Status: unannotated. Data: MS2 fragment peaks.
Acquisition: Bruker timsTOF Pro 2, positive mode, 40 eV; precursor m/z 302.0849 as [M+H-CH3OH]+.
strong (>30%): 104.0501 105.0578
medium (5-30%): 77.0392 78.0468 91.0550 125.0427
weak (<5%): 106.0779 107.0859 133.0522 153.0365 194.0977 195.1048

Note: [M+H-CH3OH]+ assumed; M = 302.0849 + 31.0189 = 333.1038 Da.
Note: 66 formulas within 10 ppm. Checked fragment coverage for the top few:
C7H15ClF3N9O -0.5 ppm, 100%
C17H19NO4S +1.1 ppm, 100%
C14H17F2NO6 +4.3 ppm, 100%
Product-ion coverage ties C17H19NO4S with C14H17F2NO6; formula assigned as C17H19NO4S (+1.1 ppm, RDBE 9).
Fragment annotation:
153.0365 C8H9OS+, loss of C8H7NO2
125.0427 C7H9S+, loss of C9H7NO3
107.0859 C8H11+, loss of C8H5NO3S
105.0578 C7H7N+, loss of C9H9O3S
104.0501 C7H6N+, loss of C9H10O3S
91.0550 C7H7+, loss of C9H9NO3S
77.0392 C6H5+, loss of C10H11NO3S; phenyl
Substructures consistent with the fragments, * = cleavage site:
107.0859 *c1ccc(C)cc1C
105.0578 *Nc1cc(*)ccc1C
104.0501 *Nc1cc(*)ccc1C
Output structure COC(=O)c1ccc(C)c(NS(=O)(=O)c2ccc(C)cc2C)c1, formula C17H19NO4S.
